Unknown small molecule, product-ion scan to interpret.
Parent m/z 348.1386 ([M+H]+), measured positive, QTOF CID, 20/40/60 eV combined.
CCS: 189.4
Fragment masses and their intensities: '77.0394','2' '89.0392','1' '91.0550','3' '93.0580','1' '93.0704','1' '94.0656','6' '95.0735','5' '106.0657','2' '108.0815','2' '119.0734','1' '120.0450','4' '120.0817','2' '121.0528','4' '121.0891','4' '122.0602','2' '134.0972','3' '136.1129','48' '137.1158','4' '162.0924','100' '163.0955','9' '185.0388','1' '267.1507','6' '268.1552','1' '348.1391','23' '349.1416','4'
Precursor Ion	C17H22N3O3S+
Fragments	267.1507 C17H19N2O+, 162.0924 C10H12NO+, 136.1129 C9H14N+, 121.0891 C8H11N+, 121.0528 C7H7NO+, 120.0450 C7H6NO+, 95.0735 C6H9N+, 94.0656 C6H8N+
Formula	C17H21N3O3S
Groups	amide, sulfonamide, benzene ring
Smiles	Cc1cc(C(=O)Nc2ccc(CS(N)(=O)=O)cc2)c(C)n1C1CC1
Name	1-cyclopropyl-2,5-dimethyl-N-[4-(sulfamoylmethyl)phenyl]-1H-pyrrole-3-carboxamide
